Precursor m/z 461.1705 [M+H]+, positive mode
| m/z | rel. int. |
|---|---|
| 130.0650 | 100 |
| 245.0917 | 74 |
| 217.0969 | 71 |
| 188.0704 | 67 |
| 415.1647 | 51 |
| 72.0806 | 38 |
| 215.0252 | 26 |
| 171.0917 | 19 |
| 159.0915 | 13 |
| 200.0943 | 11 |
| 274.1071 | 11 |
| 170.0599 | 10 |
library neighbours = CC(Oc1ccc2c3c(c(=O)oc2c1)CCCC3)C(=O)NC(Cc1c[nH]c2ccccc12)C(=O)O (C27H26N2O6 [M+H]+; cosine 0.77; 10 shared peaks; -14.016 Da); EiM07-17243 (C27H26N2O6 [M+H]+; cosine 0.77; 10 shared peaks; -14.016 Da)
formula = C26H24N2O6
fragments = 415.1647 C25H23N2O4+; 245.0917 C13H13N2O3+; 217.0969 C12H13N2O2+; 200.0943 C12H12N2O+; 188.0704 C11H10NO2+; 171.0917 C11H11N2+; 159.0915 C10H11N2+; 130.0650 C9H8N+
groups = carboxylic acid; amide; benzene ring; indole
smiles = O=C(COc1ccc2c3c(c(=O)oc2c1)CCCC3)NC(Cc1c[nH]c2ccccc12)C(=O)O
instrument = Orbitrap ID-X
collision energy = 30% (normalized)
